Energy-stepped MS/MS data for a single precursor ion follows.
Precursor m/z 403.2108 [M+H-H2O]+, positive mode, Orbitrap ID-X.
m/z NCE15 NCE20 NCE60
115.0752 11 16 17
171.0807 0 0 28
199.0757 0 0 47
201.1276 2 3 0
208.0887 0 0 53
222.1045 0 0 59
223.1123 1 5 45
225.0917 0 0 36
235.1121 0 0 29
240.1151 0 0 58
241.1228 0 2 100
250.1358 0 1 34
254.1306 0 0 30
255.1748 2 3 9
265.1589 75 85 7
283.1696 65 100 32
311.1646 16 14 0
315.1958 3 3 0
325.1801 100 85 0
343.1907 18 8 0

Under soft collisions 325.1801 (C21H25O3+) leads; under hard collisions 241.1228 (C16H17O2+) leads.
Neutral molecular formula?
C23H32O7
Which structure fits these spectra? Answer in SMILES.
C1CC(C)(C(=O)OC)C2C(OC(C)=O)C(O)c3cc(C(C)C)cc(O)c3C2(C)C1O
